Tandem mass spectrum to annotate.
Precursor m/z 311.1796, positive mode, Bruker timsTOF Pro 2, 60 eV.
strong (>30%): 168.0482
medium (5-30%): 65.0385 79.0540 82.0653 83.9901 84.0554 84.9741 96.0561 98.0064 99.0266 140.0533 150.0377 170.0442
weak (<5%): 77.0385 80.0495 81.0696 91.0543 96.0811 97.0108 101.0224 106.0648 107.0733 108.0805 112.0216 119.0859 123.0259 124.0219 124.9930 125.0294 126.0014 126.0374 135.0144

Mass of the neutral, [M+H]+ basis: 311.1796 - 1.0073 = 310.1723 Da
Got 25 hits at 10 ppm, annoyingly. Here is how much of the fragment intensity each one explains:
C14H20F2N6 +1.8 ppm, 57%
C16H26N2O2S +2.7 ppm, 93%
C11H27ClN6S +5.4 ppm, 59%
C13H24F2N2O4 +6.2 ppm, 72%
C9H23FN8OS +7.6 ppm, 55%
Consensus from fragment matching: C16H26N2O2S (+2.7 ppm error, RDBE 5).
Reading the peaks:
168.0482 C8H10NOS+, loss of C8H17NO
150.0377 C8H8NS+, loss of C8H19NO2
140.0533 C7H10NS+, loss of C9H17NO2
96.0561 C6H8O+, loss of C10H19N2OS
84.0554 C5H8O+, loss of C11H19N2OS
83.9901 C3H2NS+, loss of C13H25NO2
82.0653 C5H8N+, loss of C11H19NO2S
The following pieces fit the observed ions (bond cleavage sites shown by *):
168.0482 *C(=O)c1csc(CC(C)C)n1
140.0533 *c1csc(CC(C)C)n1
84.0554 *C(O)CC(*)(C)C
83.9901 *c1csc(*)n1
The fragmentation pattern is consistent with CC(C)Cc1nc(C(=O)N2CCC(O)CC(C)(C)C2)cs1, formula C16H26N2O2S.
